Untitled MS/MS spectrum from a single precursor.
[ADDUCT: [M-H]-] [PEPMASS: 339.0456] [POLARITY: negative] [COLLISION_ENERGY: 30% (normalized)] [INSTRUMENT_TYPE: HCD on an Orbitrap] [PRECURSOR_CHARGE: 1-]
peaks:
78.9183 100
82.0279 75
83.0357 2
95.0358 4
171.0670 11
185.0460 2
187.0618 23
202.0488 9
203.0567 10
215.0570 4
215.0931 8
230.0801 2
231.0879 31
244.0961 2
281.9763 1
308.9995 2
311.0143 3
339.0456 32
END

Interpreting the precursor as [M-H]- gives M = 339.0456 + 1.0073, i.e. 340.0529 Da.
Allowing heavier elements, C13H17BrN4O2 fits at -1.8 ppm (RDBE 7).
Peak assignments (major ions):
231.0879 C11H11N4O2-, loss of C2H5Br
215.0931 C11H11N4O-, loss of C2H5BrO
95.0358 C3H3N4-, loss of C10H13BrO2
82.0279 C2H2N4-, loss of C11H14BrO2
78.9183 Br-, loss of C13H16N4O2; bromide
Parts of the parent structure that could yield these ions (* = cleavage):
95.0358 *CNc1ncn[nH]1
82.0279 *Nc1ncn[nH]1
The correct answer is N-(3-bromo-4,5-diethoxybenzyl)-1H-1,2,4-triazol-3-amine, C13H17BrN4O2, SMILES [nH]1ncnc1NCc1cc(Br)c(OCC)c(OCC)c1.
